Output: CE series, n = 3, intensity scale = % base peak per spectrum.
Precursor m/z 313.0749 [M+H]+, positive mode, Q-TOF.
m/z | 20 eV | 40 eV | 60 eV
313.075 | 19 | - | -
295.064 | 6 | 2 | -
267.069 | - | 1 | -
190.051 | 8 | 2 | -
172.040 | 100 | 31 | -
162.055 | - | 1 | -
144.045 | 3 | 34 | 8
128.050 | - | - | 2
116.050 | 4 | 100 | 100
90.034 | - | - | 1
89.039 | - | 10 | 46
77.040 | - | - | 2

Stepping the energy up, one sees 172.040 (C10H6NO2+) lose its lead to 116.050 (C8H6N+).
Which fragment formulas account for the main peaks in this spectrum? 172.040 C10H6NO2+, 144.045 C9H6NO+, 116.050 C8H6N+, 89.039 C7H5+. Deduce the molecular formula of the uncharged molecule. C17H13ClN2O2. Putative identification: N-(2-chloro-4-methylphenyl)-2-phenyl-1,3-oxazole-4-carboxamide. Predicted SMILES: Cc1ccc(NC(=O)c2coc(-c3ccccc3)n2)c(Cl)c1.
